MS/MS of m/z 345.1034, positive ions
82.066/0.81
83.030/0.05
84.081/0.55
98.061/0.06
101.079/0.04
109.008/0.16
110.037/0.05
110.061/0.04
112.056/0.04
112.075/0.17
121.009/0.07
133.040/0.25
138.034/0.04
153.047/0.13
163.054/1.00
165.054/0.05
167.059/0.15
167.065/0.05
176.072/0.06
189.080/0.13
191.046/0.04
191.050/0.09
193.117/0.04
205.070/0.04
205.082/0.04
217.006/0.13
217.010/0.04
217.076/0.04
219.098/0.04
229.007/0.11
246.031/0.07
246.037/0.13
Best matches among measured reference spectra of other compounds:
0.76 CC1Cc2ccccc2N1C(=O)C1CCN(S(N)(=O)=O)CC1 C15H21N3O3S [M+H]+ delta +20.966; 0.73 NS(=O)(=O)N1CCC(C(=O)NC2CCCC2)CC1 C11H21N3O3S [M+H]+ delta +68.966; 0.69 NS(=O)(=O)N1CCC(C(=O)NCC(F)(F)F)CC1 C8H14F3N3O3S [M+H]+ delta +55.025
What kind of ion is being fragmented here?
[M+H]+
Give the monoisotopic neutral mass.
344.0955
Formula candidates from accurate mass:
C10H18F2N4O5S (-1.4 ppm), C13H17FN4O4S (+1.9 ppm), C13H12N8O4 (-5.9 ppm), C14H18F2N4S2 (+5.9 ppm), C10H21N2O9P (-6.8 ppm); 94 CHNOPSFCl formulas within 10 ppm
Write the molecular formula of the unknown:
C13H17FN4O4S
What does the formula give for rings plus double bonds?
7
Tentative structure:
NC(=O)c1cc(NC(=O)C2CCN(S(N)(=O)=O)CC2)ccc1F
Best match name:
N-(3-carbamoyl-4-fluorophenyl)-1-sulfamoylpiperidine-4-carboxamide
Instrument:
Bruker timsTOF Pro 2
CE:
40 eV
CCS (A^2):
175.0
